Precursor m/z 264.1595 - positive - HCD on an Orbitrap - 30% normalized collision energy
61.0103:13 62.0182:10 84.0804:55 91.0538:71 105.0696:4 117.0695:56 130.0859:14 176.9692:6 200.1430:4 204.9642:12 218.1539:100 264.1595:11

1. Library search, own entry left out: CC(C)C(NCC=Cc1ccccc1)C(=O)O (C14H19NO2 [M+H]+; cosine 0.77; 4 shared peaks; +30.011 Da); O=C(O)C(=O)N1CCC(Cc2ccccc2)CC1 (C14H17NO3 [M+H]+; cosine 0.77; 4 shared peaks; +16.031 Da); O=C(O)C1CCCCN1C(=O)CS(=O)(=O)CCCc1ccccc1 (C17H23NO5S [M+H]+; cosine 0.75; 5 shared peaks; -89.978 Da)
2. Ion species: [M+H]+
3. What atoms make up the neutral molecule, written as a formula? C15H21NO3
4. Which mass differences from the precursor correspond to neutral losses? CH2O2 (formic acid (or H2O + CO)) to 218.1539
5. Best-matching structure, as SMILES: O=C(O)C1(NC(CO)Cc2ccccc2)CCCC1
